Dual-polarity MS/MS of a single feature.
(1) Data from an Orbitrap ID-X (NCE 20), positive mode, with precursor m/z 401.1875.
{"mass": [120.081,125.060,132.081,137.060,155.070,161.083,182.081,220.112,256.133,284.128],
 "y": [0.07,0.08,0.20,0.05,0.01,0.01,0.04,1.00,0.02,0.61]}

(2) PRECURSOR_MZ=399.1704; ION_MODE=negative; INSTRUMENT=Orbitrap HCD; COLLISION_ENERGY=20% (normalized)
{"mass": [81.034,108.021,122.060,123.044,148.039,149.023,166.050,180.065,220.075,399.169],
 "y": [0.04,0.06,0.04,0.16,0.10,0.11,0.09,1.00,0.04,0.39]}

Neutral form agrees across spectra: 400.1802 from 401.1875 as [M+H]+, 400.1777 from 399.1704 as [M-H]-.
{"formula": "C25H24N2O3", "fragments": "from the [M+H]+ precursor, 284.128 C17H18NO3+; 220.112 C16H14N+; 132.081 C9H10N+; 125.060 C7H9O2+; 120.081 C8H10N+", "smiles": "COc1ccccc1OCC(=O)NCC(c1ccccc1)c1c[nH]c2ccccc12"}
